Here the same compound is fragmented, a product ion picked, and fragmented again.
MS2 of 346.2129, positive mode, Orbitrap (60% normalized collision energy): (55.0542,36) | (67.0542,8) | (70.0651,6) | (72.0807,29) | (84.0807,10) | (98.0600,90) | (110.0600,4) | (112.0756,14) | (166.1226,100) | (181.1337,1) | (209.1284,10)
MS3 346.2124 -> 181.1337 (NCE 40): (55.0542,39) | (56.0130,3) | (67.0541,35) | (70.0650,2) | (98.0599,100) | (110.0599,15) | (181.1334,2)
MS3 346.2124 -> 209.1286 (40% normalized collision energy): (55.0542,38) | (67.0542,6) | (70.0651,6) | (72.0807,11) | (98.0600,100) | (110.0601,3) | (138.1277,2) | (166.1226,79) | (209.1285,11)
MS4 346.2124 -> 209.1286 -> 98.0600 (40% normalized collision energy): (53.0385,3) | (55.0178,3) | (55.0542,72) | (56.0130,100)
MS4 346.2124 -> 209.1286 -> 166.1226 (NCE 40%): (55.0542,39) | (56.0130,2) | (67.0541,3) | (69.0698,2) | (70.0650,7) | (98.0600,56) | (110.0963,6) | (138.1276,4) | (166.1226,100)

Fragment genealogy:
C19H28N3O3+ -(C9H11NO2)-> C10H17N2O+
C19H28N3O3+ -(C8H11NO)-> C11H17N2O2+ -(C6H9NO)-> C5H8NO+
C19H28N3O3+ -(C8H11NO)-> C11H17N2O2+ -(CHNO)-> C10H16NO+
Adduct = [M+H]+
Formula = C19H27N3O3
Smiles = O=C(NCCc1cccc(O)c1)N1CCC(C(=O)N2CCCC2)CC1
